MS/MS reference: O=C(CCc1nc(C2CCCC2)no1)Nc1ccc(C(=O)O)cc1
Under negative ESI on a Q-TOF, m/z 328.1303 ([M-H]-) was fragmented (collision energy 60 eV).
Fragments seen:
strong (>30%): 92.0510 [C6H6N-]
medium (5-30%): 118.0294 [C7H4NO-] 136.0408 [C7H6NO2-]
weak (<5%): 102.0340 [C7H4N-] 103.0557 161.0248 [C9H5O3-]
Ion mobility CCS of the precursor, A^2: 189.0
